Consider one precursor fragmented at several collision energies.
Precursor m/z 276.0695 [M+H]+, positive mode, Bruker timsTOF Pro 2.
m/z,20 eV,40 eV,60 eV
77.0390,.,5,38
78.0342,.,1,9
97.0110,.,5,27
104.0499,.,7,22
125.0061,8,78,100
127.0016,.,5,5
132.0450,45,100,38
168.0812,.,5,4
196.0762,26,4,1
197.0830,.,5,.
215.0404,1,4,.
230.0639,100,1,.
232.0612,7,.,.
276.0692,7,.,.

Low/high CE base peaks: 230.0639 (C13H12NOS+) / 125.0061 (C6H5OS+).
- Fragment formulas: 230.0639 C13H12NOS+; 132.0450 C8H6NO+; 125.0061 C6H5OS+; 104.0499 C7H6N+; 97.0110 C5H5S+; 77.0390 C6H5+
- Top-ranked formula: C14H13NO3S
- Structure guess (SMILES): Cc1ccc(C(=O)Nc2cccc(CC(=O)O)c2)s1
